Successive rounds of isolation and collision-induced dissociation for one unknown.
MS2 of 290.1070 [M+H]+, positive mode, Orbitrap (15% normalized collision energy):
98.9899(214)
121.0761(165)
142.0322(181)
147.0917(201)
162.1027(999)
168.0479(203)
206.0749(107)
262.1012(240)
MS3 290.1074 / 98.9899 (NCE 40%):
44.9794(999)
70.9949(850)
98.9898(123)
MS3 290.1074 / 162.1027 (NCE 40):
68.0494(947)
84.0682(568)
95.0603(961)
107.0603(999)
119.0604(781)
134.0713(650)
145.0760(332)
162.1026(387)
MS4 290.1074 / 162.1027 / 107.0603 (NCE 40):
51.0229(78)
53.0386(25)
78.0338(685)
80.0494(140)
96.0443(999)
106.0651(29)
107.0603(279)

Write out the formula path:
C13H16N5OS+, minus C4H4N2OS gives C9H12N3+, minus C3H5N gives C6H7N2+
Q: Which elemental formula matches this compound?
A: C13H15N5OS
Q: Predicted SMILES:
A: Cc1nnsc1C(=O)N1CCN(c2ccccn2)CC1
